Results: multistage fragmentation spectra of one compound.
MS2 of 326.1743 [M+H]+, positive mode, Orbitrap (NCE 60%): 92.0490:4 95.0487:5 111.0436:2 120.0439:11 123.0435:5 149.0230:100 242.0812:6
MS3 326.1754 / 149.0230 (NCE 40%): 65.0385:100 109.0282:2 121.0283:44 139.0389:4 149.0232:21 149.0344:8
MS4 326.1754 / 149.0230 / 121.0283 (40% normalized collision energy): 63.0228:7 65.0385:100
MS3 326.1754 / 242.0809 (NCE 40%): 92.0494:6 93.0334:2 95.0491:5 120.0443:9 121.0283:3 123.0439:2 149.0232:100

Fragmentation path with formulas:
C20H24NO3+, minus C12H19N gives C8H5O3+, minus CO gives C7H5O2+
C20H24NO3+, minus C6H12 gives C14H12NO3+
formula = C20H23NO3
smiles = C1Oc2ccc(C(=O)Nc3c(C(C)C)cccc3C(C)C)cc2O1
